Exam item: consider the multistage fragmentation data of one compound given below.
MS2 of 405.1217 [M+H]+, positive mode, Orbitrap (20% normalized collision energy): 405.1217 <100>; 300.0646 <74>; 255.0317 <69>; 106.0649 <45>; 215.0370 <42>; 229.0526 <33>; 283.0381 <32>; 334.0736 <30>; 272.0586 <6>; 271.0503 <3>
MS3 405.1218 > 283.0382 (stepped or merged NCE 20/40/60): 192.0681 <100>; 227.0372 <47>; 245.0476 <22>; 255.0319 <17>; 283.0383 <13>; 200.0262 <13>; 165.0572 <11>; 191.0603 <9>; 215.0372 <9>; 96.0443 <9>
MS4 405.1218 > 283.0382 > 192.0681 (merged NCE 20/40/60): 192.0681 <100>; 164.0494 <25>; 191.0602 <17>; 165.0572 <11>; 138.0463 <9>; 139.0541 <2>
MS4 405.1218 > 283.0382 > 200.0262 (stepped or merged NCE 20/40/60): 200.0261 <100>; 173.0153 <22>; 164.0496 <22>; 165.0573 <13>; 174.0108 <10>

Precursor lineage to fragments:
C21H18ClN6O+ -(C7H10N2)-> C14H8ClN4O+
Chemical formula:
C21H17ClN6O
Structure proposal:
c1cccc(Cl)c1-n1nnc(C(=O)NC(C)c2cccnc2)c1-c1ccccn1
